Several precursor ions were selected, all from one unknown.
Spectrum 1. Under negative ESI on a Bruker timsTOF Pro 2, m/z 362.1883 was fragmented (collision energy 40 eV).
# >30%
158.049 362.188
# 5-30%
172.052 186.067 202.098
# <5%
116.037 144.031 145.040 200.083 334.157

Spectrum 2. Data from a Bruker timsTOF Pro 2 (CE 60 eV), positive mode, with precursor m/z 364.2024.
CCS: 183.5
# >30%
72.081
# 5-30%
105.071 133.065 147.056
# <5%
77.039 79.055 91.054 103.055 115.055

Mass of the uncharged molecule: 363.1956 from 362.1883 as [M-H]-; 363.1951 from 364.2024 as [M+H]+.
{"formula": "C22H25N3O2", "fragments": "from the [M-H]- precursor, 202.098 C11H12N3O-; 186.067 C10H8N3O-; 172.052 C9H6N3O-; 158.049 C9H6N2O-; 145.040 C8H5N2O-", "smiles": "CCN(CCCc1ccc2c(c1)CCO2)Cc1nc2ccccc2c(=O)[nH]1"}
